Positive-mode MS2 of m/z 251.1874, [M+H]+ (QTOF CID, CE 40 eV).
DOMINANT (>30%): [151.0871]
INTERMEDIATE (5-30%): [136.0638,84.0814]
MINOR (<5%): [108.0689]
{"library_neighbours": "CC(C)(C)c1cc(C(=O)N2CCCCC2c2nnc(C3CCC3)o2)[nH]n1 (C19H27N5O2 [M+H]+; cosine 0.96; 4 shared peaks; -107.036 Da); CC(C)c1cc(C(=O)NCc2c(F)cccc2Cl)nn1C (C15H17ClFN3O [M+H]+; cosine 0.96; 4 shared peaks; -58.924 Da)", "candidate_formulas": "C10H23FN4O2 (-1.5 ppm), C13H22N4O (+3.0 ppm), C12H26O5 (+8.4 ppm); 5 CHNOPSFCl formulas within 10 ppm", "formula": "C13H22N4O", "fragments": "151.0871 C8H11N2O+; 136.0638 C7H8N2O+; 108.0689 C6H8N2+; 84.0814 C5H10N+", "smiles": "CC(C)c1cc(C(=O)N2CCCC(N)C2)nn1C"}
